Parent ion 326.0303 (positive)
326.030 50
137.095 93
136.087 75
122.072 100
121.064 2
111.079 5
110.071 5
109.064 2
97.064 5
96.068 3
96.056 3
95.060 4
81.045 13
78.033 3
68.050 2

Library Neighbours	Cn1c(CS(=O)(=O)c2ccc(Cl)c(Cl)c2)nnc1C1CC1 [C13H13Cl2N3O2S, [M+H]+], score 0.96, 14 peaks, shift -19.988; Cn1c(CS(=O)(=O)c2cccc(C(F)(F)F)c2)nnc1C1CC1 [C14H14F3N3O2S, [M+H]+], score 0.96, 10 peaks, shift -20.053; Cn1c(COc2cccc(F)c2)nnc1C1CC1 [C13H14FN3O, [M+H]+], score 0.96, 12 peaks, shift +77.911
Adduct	[M+H]+
Formula	C13H13BrFN3O
Precursor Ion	C13H14BrFN3O+
Smiles	Cn1c(COc2cc(F)cc(Br)c2)nnc1C1CC1
Instrument	Bruker timsTOF Pro 2
Collision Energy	20/40/60 eV combined
Ccs	168.2
